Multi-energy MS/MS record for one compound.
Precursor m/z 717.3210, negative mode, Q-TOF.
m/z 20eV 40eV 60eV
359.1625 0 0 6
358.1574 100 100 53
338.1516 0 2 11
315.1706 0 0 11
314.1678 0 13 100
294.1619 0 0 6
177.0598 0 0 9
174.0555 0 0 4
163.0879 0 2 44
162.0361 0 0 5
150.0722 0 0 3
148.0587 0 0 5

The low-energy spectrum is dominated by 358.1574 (C19H21FN3O3-), the high-energy spectrum by 314.1678 (C18H21FN3O-).
Q: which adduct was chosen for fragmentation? [2M-H]-
Propose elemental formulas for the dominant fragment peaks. 358.1574 C19H21FN3O3-, 338.1516 C19H20N3O3-, 314.1678 C18H21FN3O-, 163.0879 C9H11N2O-
Which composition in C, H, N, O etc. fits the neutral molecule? C19H22FN3O3
Structure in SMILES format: Cc1nn(C)c(C)c1C(C)C(=O)N1CCc2c(F)ccc(C(=O)O)c2C1
